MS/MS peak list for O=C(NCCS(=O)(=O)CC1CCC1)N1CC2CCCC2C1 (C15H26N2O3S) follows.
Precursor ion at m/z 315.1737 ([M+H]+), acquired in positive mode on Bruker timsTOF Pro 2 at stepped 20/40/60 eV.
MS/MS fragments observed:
**over 30%** 95.0862 [C7H11+], 138.0917 [C8H12NO+], 315.1737 [C15H27N2O3S+]
**5 to 30%** 93.0707 [C7H9+], 112.1128 [C7H14N+]
**up to 5%** 67.0550 [C5H7+], 77.0392 [C6H5+], 81.0703 [C6H9+], 91.0544 [C7H7+], 110.0971 [C7H12N+]
